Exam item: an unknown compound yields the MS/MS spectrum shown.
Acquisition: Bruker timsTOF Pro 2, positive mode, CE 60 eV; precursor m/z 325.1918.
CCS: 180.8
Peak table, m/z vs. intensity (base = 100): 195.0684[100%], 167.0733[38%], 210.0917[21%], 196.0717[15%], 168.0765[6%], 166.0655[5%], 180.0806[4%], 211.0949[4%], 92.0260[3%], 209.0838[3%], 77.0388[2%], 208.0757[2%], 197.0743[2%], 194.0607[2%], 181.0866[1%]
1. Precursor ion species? [M+H]+
2. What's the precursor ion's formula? C20H25N2O2+
3. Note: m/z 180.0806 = C13H10N+
4. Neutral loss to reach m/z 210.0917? C6H13NO
5. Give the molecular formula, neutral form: C20H24N2O2
6. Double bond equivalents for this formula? 10
7. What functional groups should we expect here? amide; aniline nitrogen; benzene ring
8. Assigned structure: N(C)(c1ccccc1)c1ccccc1C(=O)NC(C)C1CCCO1
